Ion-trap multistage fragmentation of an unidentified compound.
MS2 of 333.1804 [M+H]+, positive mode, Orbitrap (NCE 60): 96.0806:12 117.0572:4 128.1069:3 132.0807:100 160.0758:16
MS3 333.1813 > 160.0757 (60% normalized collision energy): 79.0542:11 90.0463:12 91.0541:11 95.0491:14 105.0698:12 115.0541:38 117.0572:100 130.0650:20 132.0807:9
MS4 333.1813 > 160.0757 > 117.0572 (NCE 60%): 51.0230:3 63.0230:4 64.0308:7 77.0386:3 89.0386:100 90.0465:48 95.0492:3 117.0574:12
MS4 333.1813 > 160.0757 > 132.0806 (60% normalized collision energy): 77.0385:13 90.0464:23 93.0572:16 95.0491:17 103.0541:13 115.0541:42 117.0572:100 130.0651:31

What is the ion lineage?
C18H25N2O4+ -(C8H15NO3)-> C10H10NO+ -(C2H3O)-> C8H7N+
C18H25N2O4+ -(C8H15NO3)-> C10H10NO+ -(CO)-> C9H10N+
Neutral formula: C18H24N2O4
Assigned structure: COCC1(O)CCN(C(=O)CN2C(=O)CCc3ccccc32)CC1
